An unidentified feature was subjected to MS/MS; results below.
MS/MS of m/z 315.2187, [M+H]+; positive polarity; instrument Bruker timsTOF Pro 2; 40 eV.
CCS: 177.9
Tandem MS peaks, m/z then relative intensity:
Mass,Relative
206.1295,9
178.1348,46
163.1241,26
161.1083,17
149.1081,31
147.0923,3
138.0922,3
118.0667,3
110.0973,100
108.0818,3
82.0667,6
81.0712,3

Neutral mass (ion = [M+H]+): 315.2187 - 1.0073 = 314.2114 Da.
formula_candidates=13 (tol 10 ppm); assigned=C18H26N4O; error=+2.4 ppm; rdbe=8
Key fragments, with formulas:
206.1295 C11H16N3O+, loss of C7H11N
178.1348 C10H16N3+, loss of C8H11NO
163.1241 C10H15N2+, loss of C8H12N2O
161.1083 C10H13N2+, loss of C8H14N2O
149.1081 C9H13N2+, loss of C9H14N2O
110.0973 C7H12N+, loss of C11H15N3O
82.0667 C5H8N+, loss of C13H19N3O
Substructure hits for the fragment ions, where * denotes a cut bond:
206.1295 *C(=O)N1CCc2ccnc(N(C)C)c2C1
178.1348 *N1CCc2ccnc(N(C)C)c2C1
163.1241 *CCc1ccnc(N(C)C)c1C*
161.1083 *CCc1ccnc(N(C)C)c1C*
Spectrum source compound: CN(C)c1nccc2c1CN(C(=O)C13CCCC1NCC3)CC2, C18H26N4O.
